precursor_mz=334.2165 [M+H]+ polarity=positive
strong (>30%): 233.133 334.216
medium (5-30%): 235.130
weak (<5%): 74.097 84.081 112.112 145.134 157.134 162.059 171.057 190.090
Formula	C15H31N3O3S
Fragments	233.133 C10H21N2O2S+; 190.090 C8H16NO2S+
Diagnostic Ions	84.081 = tetrahydropyridinium (piperidine type)
Smiles	CCC1CN(S(C)(=O)=O)CCC1NC(C)C(=O)N(CC)CC
Instrument	Bruker timsTOF Pro 2
Collision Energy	20 eV
Ccs	175.5
